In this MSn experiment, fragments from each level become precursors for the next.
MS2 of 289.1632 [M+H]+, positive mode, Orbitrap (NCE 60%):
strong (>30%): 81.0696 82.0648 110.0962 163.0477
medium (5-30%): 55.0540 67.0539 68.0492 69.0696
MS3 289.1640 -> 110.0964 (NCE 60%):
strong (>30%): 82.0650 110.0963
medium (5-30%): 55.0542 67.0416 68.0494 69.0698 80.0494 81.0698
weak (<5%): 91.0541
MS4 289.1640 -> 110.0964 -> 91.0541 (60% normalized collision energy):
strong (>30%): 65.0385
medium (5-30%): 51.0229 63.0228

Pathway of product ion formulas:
C13H20F3N4+ -(C6H8F3N3)-> C7H12N+ -(H5N)-> C7H7+
1. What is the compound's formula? C13H19F3N4
2. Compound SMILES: Cn1nc(C(F)(F)F)cc1CNC1CCNC12CCC2
